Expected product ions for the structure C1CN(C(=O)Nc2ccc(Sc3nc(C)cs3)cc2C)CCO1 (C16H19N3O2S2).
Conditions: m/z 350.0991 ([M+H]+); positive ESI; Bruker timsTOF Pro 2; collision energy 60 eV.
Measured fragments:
70.029=7;70.995=4;86.006=100;104.050=6;105.058=4;114.056=5;129.979=28
